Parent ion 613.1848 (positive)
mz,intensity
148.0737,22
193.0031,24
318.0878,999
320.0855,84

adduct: [2M+Na]+
formula: C15H18ClNO3
smiles: Cc1cccc(C(=O)N2CCCCC2CC(=O)O)c1Cl
instrument: Bruker timsTOF Pro 2
collision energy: 20/40/60 eV combined
ccs: 234.1
